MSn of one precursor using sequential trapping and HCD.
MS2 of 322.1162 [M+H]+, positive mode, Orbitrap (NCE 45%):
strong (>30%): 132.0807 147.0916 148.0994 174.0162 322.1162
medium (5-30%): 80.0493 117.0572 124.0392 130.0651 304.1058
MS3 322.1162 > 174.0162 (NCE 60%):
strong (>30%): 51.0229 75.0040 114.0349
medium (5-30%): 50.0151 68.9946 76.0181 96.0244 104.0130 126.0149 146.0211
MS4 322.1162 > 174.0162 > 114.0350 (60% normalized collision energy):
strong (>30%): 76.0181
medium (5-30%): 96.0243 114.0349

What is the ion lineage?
C16H15F3N3O+ -(C9H12N2)-> C7H3F3NO+
Formula	C16H14F3N3O
Smiles	O=C(c1ccc(C(F)(F)F)nc1)N1CCCC1c1cccnc1
